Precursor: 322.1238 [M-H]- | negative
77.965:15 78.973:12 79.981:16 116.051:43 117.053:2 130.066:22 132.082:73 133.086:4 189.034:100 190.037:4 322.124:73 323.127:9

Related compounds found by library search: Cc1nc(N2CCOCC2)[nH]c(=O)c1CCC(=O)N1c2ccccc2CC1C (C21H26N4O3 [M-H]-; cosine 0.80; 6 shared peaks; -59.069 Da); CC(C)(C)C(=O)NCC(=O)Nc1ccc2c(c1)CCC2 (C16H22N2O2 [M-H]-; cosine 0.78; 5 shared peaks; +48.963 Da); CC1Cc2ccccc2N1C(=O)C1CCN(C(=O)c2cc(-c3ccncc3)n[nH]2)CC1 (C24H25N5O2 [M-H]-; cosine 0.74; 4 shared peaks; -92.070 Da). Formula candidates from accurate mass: C15H19ClFN5 (-0.7 ppm), C15H21N3O3S (+2.2 ppm), C9H22N7O2PS (+5.4 ppm), C15H24ClF2NS (+7.6 ppm), C10H19F2N7OS (-9.0 ppm); 42 CHNOPSFCl formulas within 10 ppm. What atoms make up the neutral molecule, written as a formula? C15H21N3O3S. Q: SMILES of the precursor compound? CC1Cc2ccccc2N1C(=O)C1CCN(S(N)(=O)=O)CC1. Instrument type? Bruker timsTOF Pro 2. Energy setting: stepped 20/40/60 eV. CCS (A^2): 182.1.
